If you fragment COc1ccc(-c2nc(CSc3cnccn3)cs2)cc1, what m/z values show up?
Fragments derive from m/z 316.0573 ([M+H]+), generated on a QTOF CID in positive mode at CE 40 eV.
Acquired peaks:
mz: 134.0604, intensity: 100 / mz: 204.0484, intensity: 90 / mz: 70.9952, intensity: 39 / mz: 177.0372, intensity: 17
mz: 206.0457, intensity: 7 / mz: 189.0245, intensity: 5 / mz: 162.0136, intensity: 3 / mz: 160.0765, intensity: 2
mz: 134.0192, intensity: 2
Ion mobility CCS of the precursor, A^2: 168.8
